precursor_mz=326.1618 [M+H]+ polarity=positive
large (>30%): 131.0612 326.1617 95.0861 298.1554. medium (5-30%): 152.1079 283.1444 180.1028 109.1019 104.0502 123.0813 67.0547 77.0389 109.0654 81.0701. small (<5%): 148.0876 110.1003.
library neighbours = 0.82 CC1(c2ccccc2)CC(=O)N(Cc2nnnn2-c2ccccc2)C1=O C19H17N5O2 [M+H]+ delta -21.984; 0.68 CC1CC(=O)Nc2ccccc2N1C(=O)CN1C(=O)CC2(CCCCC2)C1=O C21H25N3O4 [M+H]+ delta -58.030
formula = C17H19N5O2
precursor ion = C17H20N5O2+
fragments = 180.1028 C10H14NO2+, 152.1079 C9H14NO+, 109.1019 C8H13+, 104.0502 C7H6N+, 95.0861 C7H11+
diagnostic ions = 77.0389 = phenyl
smiles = O=C1CC2(CCCCC2)C(=O)N1Cc1nnnn1-c1ccccc1
name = 2-[(1-phenyl-1H-1,2,3,4-tetrazol-5-yl)methyl]-2-azaspiro[4.5]decane-1,3-dione
instrument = Bruker timsTOF Pro 2
collision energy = stepped 20/40/60 eV
ccs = 176.0
